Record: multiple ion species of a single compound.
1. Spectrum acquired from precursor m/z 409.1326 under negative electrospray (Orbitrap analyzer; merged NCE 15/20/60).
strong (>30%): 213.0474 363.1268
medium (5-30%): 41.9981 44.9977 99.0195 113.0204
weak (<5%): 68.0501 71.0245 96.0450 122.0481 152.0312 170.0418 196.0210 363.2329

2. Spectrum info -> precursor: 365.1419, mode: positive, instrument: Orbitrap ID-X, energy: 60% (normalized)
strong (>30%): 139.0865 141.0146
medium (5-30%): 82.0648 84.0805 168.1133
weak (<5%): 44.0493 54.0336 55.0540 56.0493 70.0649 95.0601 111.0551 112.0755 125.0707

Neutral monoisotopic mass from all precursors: 364.1344 from 409.1326 as [M+HCOO]-; 364.1346 from 365.1419 as [M+H]+.
formula: C17H18F2N4O3
fragments: from the [M+H]+ precursor, 168.1133 C8H14N3O+; 141.0146 C7H3F2O+; 139.0865 C7H11N2O+; 84.0805 C5H10N+; 82.0648 C5H8N+
smiles: Cc1noc(C2CCCN(C(=O)CNC(=O)c3ccc(F)c(F)c3)C2)n1
